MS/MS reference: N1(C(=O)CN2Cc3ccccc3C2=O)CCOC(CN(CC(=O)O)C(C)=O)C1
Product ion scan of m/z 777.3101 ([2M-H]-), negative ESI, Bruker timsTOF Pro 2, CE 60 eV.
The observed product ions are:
# > 30 %
346.140
# 5–30 %
173.093, 190.048, 388.151
